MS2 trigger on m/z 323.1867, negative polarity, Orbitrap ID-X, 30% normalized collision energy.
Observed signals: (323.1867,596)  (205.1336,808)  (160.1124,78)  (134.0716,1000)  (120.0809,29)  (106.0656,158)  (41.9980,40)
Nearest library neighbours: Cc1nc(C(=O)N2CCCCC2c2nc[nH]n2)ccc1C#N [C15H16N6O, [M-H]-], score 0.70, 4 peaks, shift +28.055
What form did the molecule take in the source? [M-H]-
Deduce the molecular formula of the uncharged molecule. C19H24N4O
What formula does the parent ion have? C19H23N4O-
Product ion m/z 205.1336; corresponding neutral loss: C7H6N2
Any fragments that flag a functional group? 41.9980 = cyanate
Elucidated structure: CCC(Nc1ccc(C)cc1C)C(=O)NN=Cc1cccc(C)n1
